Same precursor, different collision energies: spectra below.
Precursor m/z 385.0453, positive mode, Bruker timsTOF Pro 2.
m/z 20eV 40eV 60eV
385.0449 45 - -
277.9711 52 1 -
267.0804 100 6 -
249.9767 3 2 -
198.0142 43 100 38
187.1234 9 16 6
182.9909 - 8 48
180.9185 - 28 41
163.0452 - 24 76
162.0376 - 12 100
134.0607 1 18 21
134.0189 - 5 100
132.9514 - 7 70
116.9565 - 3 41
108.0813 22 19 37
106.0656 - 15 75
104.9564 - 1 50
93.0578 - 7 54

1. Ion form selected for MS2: [M+H]+
2. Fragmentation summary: 277.9711 C9H9ClNO3S2+, 267.0804 C12H15N2O3S+, 187.1234 C12H15N2+, 180.9185 C4H2ClO2S2+, 134.0607 C8H8NO+, 116.9565 C4H2ClS+, 108.0813 C7H10N+, 106.0656 C7H8N+
3. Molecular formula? C16H17ClN2O3S2
4. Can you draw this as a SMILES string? CN(C(=O)C1CCN(S(=O)(=O)c2sccc2Cl)C1)c1ccccc1
